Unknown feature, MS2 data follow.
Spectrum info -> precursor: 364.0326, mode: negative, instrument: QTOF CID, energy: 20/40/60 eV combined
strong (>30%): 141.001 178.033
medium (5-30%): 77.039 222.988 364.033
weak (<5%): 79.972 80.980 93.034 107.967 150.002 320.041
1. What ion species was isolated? [M-H]-
2. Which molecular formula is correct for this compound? C16H15NO5S2
3. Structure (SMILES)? c1ccc(S(=O)(=O)c2ccc(C(=O)N3CCCC3C(=O)O)s2)cc1
